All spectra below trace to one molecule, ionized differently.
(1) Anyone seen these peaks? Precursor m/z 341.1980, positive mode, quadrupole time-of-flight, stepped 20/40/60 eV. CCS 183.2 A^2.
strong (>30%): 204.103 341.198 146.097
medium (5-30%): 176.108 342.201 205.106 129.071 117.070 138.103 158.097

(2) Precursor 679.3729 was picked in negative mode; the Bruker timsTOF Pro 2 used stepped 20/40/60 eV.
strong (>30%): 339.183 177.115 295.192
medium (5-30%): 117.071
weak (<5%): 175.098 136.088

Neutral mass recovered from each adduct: 340.1907 from 341.1980 as [M+H]+; 340.1901 from 679.3729 as [2M-H]-.
{"formula": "C19H24N4O2", "fragments": "from the [M+H]+ precursor, 204.103 C12H14NO2+, 176.108 C11H14NO+, 146.097 C10H12N+, 129.071 C10H9+, 117.070 C9H9+", "smiles": "O=C(O)C1(c2ccccc2)CCN(Cc2nnc3n2CCCCC3)C1"}
